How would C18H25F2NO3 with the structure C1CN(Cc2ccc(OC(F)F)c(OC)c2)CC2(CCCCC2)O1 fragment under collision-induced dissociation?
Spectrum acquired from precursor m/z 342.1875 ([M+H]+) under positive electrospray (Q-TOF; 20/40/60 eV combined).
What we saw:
BIG PEAKS (> 30 %)	137.060 / 187.057 / 342.189
MID-SIZE PEAKS (5–30 %)	122.037
SMALL PEAKS (≤ 5 %)	94.042
